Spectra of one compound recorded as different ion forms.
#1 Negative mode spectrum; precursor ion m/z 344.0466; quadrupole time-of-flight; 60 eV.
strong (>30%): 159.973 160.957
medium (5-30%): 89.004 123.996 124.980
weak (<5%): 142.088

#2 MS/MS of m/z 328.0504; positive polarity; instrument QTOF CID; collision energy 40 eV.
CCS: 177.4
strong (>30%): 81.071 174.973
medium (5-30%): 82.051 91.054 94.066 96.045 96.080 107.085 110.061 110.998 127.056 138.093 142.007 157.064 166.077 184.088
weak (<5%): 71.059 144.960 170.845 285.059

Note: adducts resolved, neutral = 345.0539 from 344.0466 as [M-H]-, 345.0537 from 328.0504 as [M+H-H2O]+.
Formula: C15H17Cl2NO4
Fragments: from the [M-H]- precursor, 160.957 C6H3Cl2O-, 124.980 C6H2ClO-, 89.004 C6HO-
Smiles: O=C(COc1ccc(Cl)cc1Cl)NCC1(C(=O)O)CCCC1
